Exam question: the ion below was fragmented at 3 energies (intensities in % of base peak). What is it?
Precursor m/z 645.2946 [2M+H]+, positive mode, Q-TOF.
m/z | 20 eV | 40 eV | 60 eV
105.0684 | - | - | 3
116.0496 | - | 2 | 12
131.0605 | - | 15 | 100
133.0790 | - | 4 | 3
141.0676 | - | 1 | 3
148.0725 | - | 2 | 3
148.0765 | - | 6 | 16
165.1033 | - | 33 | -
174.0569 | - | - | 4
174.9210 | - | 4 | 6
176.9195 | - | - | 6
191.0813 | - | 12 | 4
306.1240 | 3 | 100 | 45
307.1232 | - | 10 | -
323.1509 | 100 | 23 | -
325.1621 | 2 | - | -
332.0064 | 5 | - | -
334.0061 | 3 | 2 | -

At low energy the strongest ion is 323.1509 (C18H19N4O2+), but at high energy 131.0605 (C8H7N2+) outgrows it.
Question: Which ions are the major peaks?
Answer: 323.1509 C18H19N4O2+, 306.1240 C18H16N3O2+, 191.0813 C10H11N2O2+, 165.1033 C9H13N2O+, 148.0765 C9H10NO+, 131.0605 C8H7N2+, 116.0496 C8H6N+
Question: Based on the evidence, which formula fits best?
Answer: C18H18N4O2
Question: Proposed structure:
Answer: N#Cc1ccc(CNC(=O)NCCc2cccc(C(N)=O)c2)cc1
